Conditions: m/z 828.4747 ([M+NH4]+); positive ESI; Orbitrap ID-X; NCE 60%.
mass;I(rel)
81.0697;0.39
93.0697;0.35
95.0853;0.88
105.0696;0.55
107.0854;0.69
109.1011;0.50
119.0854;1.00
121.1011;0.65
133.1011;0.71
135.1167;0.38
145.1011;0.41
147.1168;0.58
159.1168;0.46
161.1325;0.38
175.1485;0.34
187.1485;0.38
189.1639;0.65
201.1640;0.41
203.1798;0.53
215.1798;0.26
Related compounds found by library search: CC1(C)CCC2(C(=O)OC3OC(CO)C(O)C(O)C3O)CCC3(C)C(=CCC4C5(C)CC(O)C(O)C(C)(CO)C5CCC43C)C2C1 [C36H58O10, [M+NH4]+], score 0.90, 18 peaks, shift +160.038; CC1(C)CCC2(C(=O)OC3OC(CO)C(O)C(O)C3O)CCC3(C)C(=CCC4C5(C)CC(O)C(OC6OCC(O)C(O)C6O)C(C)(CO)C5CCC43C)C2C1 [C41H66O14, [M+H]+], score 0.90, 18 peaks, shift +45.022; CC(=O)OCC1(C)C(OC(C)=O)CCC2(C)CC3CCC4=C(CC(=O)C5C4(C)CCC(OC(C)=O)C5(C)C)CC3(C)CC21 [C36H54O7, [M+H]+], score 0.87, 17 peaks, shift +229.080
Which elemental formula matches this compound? C42H66O15
Main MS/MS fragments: 133.1011 C10H13+; 119.0854 C9H11+; 95.0853 C7H11+
Natural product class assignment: Terpenoids > Triterpenoids
SMILES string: C(=O)(OC1OC(CO)C(O)C(O)C1O)C12CCC(C)(C)CC1C1=CCC3C4(C)CC(O)C(OC5OC(C(=O)O)C(O)C(O)C5O)C(C)(C)C4CCC3(C)C1(C)CC2
Which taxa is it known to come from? Galium rivale
